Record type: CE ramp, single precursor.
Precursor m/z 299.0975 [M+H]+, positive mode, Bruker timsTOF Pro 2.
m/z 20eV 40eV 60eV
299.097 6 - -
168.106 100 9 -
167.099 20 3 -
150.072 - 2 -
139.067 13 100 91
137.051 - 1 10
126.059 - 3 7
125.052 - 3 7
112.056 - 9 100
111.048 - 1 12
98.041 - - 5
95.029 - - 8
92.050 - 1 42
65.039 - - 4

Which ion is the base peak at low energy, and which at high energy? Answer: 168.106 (C9H13FN2+) and 112.056 (C6H7FN+), respectively.
FRAGMENTS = 168.106 C9H13FN2+; 167.099 C9H12FN2+; 139.067 C7H8FN2+; 137.051 C7H6FN2+; 112.056 C6H7FN+; 92.050 C6H6N+
FORMULA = C12H15FN4O2S
SMILES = c1ccc(NCCC)c(NS(=O)(=O)c2c[nH]cn2)c1F
